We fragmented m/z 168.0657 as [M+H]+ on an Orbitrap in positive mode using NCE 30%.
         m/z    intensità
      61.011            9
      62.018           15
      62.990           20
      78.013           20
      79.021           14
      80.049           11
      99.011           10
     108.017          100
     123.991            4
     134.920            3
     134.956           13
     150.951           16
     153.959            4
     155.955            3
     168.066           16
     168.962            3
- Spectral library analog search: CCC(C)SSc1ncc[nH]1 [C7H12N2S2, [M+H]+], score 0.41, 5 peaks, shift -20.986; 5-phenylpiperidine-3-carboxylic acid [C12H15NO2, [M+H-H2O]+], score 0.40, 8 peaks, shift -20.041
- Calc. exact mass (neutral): 167.0582
- What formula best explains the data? C8H9NO3
